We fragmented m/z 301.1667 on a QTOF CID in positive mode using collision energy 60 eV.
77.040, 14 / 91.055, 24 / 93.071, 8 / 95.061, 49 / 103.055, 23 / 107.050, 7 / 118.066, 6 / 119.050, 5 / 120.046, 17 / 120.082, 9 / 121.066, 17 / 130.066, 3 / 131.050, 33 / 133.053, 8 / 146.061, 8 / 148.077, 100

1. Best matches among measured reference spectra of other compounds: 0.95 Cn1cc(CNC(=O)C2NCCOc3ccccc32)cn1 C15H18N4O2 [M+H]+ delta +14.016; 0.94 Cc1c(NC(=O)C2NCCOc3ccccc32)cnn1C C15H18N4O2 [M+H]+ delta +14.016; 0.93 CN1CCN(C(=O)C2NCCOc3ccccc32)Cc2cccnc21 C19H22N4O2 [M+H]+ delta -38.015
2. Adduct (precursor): [M+H]+
3. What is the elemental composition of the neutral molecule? C16H20N4O2
4. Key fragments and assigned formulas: 148.077 C9H10NO+, 131.050 C9H7O+, 103.055 C8H7+, 95.061 C5H7N2+, 91.055 C7H7+
5. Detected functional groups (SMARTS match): amide; secondary amine; benzene ring; pyrazole
6. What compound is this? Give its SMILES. CN(Cc1ccn(C)n1)C(=O)C1NCCOc2ccccc21
